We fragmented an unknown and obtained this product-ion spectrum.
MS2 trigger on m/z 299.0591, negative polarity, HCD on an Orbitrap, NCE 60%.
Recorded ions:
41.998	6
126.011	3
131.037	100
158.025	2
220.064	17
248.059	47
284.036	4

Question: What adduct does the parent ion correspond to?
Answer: [M-H]-
Question: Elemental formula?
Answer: C16H13ClN2O2
Question: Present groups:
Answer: amide; methoxy; benzene ring; indole; aryl chloride
Question: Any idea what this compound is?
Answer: N-(2-chlorophenyl)-5-methoxy-1H-indole-2-carboxamide
Question: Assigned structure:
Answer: COc1ccc2[nH]c(C(=O)Nc3ccccc3Cl)cc2c1
